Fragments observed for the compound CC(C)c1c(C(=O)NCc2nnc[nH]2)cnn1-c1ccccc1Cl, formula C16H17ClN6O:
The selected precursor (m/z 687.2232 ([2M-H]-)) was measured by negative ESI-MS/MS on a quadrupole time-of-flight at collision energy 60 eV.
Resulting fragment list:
**dominant [> 30 %]** 219.068
**intermediate [5–30 %]** 123.030	183.092	219.079	262.073
Collision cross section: 259.1
